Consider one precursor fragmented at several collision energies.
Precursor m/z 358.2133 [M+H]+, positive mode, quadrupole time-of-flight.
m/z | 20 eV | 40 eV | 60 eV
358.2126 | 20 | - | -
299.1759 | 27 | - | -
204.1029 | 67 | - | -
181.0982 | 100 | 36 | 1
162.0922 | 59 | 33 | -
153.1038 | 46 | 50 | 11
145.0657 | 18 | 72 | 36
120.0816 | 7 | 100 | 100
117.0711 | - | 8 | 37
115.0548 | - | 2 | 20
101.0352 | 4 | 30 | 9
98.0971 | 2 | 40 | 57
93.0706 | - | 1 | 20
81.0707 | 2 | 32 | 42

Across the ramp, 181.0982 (C9H13N2O2+) is the base peak at the low end and 120.0816 (C8H10N+) at the high end.
fragments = 299.1759 C18H23N2O2+; 204.1029 C12H14NO2+; 181.0982 C9H13N2O2+; 162.0922 C10H12NO+; 153.1038 C8H13N2O+; 145.0657 C10H9O+; 120.0816 C8H10N+; 117.0711 C9H9+
formula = C20H27N3O3
smiles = CC(=O)NC(CC(=O)N1CC(=O)NC2CCCCC21)c1ccc(C)cc1
